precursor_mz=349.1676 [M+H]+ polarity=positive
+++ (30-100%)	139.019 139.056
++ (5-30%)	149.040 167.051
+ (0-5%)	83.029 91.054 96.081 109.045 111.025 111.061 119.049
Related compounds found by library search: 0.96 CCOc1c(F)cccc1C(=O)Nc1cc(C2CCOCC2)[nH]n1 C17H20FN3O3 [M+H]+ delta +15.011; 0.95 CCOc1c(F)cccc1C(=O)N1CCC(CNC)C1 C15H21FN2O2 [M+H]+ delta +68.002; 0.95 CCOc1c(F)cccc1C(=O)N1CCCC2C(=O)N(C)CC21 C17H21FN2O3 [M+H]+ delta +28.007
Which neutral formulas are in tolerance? C11H27Cl2FN6O (-1.2 ppm), C17H21FN4O3 (+1.6 ppm), C12H27F3N4S2 (-7.5 ppm), C14H22F6N2O (-9.5 ppm), C15H29N2O3PS (-9.6 ppm); 60 CHNOPSFCl formulas within 10 ppm
Chemical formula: C17H21FN4O3
2D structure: CCOc1c(F)cccc1C(=O)N1CCCC(O)(Cn2ccnn2)C1
Instrument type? Bruker timsTOF Pro 2
Which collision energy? 40 eV
Collision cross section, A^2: 175.5
